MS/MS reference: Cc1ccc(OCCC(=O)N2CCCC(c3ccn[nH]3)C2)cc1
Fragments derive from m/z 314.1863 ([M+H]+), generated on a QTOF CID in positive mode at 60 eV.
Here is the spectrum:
91.0549:100 C7H7+
81.0456:87 C4H5N2+
123.0925:49 C7H11N2+
135.0923:34 C8H11N2+
152.1190:29 C8H14N3+
83.0612:25 C4H7N2+
150.1030:19 C8H12N3+
107.0611:17 C6H7N2+
133.0766:16 C8H9N2+
146.0721:16 C8H8N3+
93.0705:14 C7H9+
CCS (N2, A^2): 166.3
